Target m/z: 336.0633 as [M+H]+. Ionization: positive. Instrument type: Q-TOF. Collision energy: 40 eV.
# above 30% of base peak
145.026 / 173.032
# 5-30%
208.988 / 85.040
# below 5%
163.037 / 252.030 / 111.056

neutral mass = 335.0551
formula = C12H12F3N3O3S
groups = sulfonamide, benzene ring, trifluoromethyl
smiles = c1(C)noc(C(C)NS(=O)(=O)c2cccc(C(F)(F)F)c2)n1
